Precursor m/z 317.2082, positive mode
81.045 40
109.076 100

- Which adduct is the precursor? [M+H]+
- Formula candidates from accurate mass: C16H32N2S2 (+0.7 ppm), C16H24N6O (-0.7 ppm), C21H26F2 (+2.1 ppm), C11H24F4N6 (+3.4 ppm); 8 CHNOPSFCl formulas within 5 ppm
- Molecular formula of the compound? C16H24N6O
- Which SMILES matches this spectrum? CCn1cc(CN2CC(OC)CC2c2nnc3n2CCC3)cn1
- Which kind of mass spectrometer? Orbitrap ID-X
- Which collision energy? NCE 60%
